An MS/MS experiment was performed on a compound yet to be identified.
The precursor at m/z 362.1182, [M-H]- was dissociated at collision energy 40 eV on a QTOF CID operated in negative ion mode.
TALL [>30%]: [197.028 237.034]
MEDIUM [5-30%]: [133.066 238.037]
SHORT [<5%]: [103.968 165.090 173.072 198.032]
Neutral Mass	363.1253
Precursor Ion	C17H20N3O4S-
Fragments	197.028 C9H9O3S-; 133.066 C9H9O-
Formula	C17H21N3O4S
Rdbe	9
Groups	sulfonamide; benzene ring
Smiles	c1(S(=O)(=O)Nc2nnc(C3CCCCC3)o2)ccc2c(c1)CC(C)O2
